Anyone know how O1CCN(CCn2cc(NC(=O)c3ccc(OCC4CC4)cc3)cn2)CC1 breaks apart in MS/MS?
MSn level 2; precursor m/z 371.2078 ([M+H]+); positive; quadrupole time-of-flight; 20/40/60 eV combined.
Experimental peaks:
114.092 (1.00) <C6H12NO+>
371.208 (0.67) <C20H27N4O3+>
70.065 (0.08) <C4H8N+>
84.081 (0.06) <C5H10N+>
121.029 (0.02) <C7H5O2+>
